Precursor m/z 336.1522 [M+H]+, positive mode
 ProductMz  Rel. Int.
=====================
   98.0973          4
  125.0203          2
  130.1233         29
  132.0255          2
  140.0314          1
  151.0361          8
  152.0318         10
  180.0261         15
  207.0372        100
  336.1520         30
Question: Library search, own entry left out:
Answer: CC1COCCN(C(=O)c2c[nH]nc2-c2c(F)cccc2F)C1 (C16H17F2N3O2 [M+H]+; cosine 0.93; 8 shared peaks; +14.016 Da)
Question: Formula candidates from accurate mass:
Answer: C17H19F2N3O2 (+1.2 ppm), C9H23F2N5O4S (+3.1 ppm), C10H24F2N3O5P (+8.2 ppm); 46 CHNOPSFCl formulas within 10 ppm
Question: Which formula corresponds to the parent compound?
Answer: C17H19F2N3O2
Question: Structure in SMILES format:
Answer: COCC1(C)CCN(C(=O)c2c[nH]nc2-c2c(F)cccc2F)C1
Question: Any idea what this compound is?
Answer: 3-(2,6-difluorophenyl)-4-[3-(methoxymethyl)-3-methylpyrrolidine-1-carbonyl]-1H-pyrazole
Question: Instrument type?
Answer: Bruker timsTOF Pro 2
Question: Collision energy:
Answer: 20/40/60 eV combined
Question: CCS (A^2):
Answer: 172.8
